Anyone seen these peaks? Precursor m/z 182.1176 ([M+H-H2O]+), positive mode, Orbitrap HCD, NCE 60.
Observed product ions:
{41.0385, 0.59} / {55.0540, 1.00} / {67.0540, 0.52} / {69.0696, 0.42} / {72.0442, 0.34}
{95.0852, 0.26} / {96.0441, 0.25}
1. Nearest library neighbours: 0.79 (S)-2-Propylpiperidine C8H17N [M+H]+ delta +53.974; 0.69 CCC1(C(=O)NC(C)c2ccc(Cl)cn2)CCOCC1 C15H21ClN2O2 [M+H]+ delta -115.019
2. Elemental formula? C10H17NO3
3. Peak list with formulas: 67.0540 C5H7+; 55.0540 C4H7+; 41.0385 C3H5+
4. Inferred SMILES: CC(C)CC1CC(C(=O)O)CC(=O)N1
